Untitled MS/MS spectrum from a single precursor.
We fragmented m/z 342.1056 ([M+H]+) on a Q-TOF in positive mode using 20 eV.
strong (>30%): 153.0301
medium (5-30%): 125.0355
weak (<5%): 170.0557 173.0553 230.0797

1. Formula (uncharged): C15H14F3N3O3
2. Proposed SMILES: CC(NC(=O)Cn1[nH]c(=O)ccc1=O)c1ccc(C(F)(F)F)cc1
